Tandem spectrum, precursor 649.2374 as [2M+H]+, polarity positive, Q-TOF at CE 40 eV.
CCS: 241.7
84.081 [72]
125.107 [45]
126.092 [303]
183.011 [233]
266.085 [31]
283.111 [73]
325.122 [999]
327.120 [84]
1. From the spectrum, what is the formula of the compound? C15H20N2O4S
2. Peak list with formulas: 325.122 C15H21N2O4S+; 283.111 C13H19N2O3S+; 183.011 C8H7O3S+; 126.092 C7H12NO+; 84.081 C5H10N+
3. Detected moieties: amide, sulfonamide, benzene ring, piperidine
4. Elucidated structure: c1(S(=O)(=O)NC2CCN(C(C)=O)CC2)ccc2c(c1)CCO2
5. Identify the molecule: N-(1-acetylpiperidin-4-yl)-2,3-dihydro-1-benzofuran-5-sulfonamide
